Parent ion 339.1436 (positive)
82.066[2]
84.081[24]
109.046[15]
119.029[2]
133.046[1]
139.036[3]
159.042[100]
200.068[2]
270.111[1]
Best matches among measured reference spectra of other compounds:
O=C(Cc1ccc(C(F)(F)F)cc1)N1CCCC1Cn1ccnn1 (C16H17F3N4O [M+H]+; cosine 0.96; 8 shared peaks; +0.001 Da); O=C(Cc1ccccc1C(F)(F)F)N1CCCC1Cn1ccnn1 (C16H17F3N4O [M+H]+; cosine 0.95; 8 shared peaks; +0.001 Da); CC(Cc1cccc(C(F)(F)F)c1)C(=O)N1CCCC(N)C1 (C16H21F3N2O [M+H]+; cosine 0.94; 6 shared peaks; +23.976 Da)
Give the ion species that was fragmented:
[M+H]+
Candidate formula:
C16H17F3N4O
Please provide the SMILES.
O=C(Cc1cccc(C(F)(F)F)c1)N1CCCC1Cn1ccnn1
MS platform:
Bruker timsTOF Pro 2
Which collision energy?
60 eV
Collision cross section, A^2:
166.7
